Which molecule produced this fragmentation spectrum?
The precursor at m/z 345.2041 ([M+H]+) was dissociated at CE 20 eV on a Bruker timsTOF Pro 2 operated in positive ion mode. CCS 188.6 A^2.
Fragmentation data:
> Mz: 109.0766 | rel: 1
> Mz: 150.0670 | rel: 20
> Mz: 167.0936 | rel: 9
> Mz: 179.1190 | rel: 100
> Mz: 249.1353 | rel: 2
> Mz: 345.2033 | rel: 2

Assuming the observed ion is [M+H]+, M is 345.2041 - 1.0073 = 344.1968 Da.
Elemental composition C17H24N6O2 (+2.2 ppm, RDBE 9), picked from 38 formulas within 10 ppm.
What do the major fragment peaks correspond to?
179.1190 C10H15N2O+, loss of C7H10N4O
167.0936 C7H11N4O+, loss of C10H14N2O
150.0670 C7H8N3O+, loss of C10H17N3O
With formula C17H24N6O2, the structure that explains the spectrum is CCn1cc(C2OCCCC2NC(=O)c2cnc(N(C)C)cn2)cn1.
